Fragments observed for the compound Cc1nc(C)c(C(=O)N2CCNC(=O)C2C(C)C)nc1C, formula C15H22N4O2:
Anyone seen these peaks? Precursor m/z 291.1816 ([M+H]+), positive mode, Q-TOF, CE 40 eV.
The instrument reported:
<mz>192.113 149.082 148.087 121.076 98.097 80.050</mz>
<abundance>54 9 58 100 6 36</abundance>
<ann>"C10H14N3O+" "" "C8H10N3+" "C7H9N2+" "C6H12N+" "C5H6N+"</ann>
